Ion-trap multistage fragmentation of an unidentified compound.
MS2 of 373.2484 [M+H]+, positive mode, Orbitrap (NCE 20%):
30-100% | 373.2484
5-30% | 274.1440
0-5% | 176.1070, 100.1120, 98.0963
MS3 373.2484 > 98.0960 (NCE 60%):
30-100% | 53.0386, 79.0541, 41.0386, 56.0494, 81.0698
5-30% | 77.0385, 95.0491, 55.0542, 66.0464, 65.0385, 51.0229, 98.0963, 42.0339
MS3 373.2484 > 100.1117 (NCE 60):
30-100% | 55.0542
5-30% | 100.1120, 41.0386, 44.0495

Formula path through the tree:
C22H33N2O3+ -(C16H21NO3)-> C6H12N+
C22H33N2O3+ -(C16H19NO3)-> C6H14N+
FORMULA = C22H32N2O3
SMILES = CC1CCN(C2CCC(NC(=O)CC3COc4ccccc4O3)CC2)CC1
